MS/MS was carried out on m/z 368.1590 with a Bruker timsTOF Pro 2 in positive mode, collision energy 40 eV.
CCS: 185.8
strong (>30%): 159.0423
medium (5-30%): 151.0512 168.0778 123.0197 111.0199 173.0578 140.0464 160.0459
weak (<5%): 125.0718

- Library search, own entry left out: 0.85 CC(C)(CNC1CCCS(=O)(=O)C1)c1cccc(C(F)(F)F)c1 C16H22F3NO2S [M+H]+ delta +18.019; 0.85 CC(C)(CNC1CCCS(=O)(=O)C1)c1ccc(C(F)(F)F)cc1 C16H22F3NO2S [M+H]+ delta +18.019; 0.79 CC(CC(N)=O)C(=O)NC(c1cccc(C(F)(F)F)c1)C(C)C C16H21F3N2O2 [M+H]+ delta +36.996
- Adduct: [M+H]+
- So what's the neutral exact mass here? 367.1508
- Best-fit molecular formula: C18H20F3N3O2
- Annotate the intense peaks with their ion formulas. 168.0778 C7H10N3O2+, 159.0423 C8H6F3+, 151.0512 C7H7N2O2+, 123.0197 C5H3N2O2+, 111.0199 C4H3N2O2+
- Functional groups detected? amide, benzene ring, pyrazole, trifluoromethyl
- Report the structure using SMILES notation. CC(C)C(NC(=O)c1cnn2c1OCCC2)c1cccc(C(F)(F)F)c1
